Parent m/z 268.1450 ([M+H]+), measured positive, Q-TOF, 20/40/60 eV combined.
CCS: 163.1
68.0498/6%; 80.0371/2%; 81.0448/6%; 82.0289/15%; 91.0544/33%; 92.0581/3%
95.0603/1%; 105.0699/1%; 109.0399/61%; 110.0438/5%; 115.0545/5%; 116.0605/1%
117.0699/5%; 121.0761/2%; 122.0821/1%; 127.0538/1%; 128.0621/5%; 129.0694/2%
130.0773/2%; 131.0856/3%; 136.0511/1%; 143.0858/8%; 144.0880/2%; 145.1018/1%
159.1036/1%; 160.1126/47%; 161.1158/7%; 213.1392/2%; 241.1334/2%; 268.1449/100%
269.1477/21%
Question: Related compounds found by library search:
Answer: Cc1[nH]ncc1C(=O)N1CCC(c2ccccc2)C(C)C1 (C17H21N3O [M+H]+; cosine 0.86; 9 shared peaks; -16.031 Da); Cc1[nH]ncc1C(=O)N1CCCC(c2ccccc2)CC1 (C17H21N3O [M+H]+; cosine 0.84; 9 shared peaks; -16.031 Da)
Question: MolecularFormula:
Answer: C16H17N3O
Question: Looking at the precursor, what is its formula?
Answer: C16H18N3O+
Question: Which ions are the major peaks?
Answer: 160.1126 C11H14N+, 143.0858 C11H11+, 109.0399 C5H5N2O+, 91.0544 C7H7+, 82.0289 C4H4NO+
Question: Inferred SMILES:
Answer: O=C(c1ccnnc1)N1CCC(Cc2ccccc2)C1
